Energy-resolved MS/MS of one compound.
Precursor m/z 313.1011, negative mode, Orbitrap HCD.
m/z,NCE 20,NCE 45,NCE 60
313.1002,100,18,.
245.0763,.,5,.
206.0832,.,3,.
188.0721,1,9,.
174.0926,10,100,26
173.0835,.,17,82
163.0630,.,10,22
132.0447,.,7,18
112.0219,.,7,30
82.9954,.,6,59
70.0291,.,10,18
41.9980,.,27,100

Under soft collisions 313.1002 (C17H17N2O2S-) leads; under hard collisions 41.9980 (CNO-) leads.
By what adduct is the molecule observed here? [M-H]-. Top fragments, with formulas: 174.0926 C11H12NO-, 173.0835 C11H11NO-, 163.0630 C9H9NO2-, 132.0447 C8H6NO-, 112.0219 C5H6NS-, 82.9954 C4H3S-, 70.0291 C3H4NO-, 41.9980 CNO-. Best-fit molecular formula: C17H18N2O2S. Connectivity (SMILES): O=C(Cc1ccc(NC(=O)C2CC2)cc1)NCc1cccs1.
